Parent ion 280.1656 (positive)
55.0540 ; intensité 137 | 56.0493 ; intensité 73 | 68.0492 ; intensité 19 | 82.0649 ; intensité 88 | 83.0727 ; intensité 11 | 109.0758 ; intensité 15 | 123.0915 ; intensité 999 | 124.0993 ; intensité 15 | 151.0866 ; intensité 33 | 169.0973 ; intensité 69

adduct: [M+H]+
formula: C14H21N3O3
smiles: Cc1nn(C)c(C)c1CC(=O)N(CC(=O)O)CC1CC1
instrument: Orbitrap ID-X
collision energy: NCE 60%
